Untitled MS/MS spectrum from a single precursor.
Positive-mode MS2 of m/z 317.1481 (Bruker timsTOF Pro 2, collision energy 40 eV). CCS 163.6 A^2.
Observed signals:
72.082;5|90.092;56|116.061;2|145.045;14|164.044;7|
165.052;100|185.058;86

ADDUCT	[M+H-CH3OH]+
FORMULA	C18H24N2O5
SMILES	COc1ccc(OC)c(CC(=O)N2CCC(CN3CCOC3=O)C2)c1
